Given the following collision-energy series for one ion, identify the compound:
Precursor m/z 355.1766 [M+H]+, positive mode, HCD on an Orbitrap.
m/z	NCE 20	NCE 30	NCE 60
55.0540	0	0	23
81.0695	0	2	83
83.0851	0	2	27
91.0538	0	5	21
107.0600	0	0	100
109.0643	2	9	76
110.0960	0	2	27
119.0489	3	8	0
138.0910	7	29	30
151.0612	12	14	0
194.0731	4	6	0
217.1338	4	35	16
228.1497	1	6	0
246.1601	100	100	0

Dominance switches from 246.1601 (C14H20N3O+) to 107.0600 (C6H7N2+) across the collision energy range.
fragments	246.1601 C14H20N3O+, 217.1338 C13H17N2O+, 138.0910 C8H12NO+, 110.0960 C7H12N+, 109.0643 C7H9O+, 107.0600 C6H7N2+, 91.0538 C7H7+, 83.0851 C6H11+
formula	C19H22N4O3
smiles	Cc1oncc1C(=O)Nc1ccc(NC(=O)C2CC23CCNCC3)cc1
